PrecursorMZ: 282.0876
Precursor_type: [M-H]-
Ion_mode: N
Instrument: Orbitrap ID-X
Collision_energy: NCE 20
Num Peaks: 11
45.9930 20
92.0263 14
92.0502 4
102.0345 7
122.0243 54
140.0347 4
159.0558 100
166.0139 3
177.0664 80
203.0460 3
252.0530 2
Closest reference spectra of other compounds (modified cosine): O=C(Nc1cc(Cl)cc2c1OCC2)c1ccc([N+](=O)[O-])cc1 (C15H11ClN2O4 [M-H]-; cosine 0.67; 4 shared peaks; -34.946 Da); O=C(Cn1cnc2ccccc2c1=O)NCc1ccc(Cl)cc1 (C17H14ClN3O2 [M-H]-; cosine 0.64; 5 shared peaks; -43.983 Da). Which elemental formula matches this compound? C15H13N3O3. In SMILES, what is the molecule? c1cccc2c1C(=O)N(C)C(c1ccc([N+](=O)[O-])cc1)N2.
